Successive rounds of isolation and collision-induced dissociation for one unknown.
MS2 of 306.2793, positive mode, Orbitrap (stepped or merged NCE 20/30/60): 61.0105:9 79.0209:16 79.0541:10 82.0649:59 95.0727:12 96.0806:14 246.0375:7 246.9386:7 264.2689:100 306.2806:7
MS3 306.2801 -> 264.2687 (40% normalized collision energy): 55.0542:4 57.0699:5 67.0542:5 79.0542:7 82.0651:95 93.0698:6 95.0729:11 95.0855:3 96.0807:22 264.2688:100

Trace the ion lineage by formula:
C20H36NO+ -(C2H2O)-> C18H34N+
1. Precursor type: [M+H-2H2O]+
2. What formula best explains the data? C20H39NO3
3. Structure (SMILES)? CCCCCCCCCCCCCC=CC(O)C(CO)NC(C)=O
4. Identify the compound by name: N-acetylsphingosine
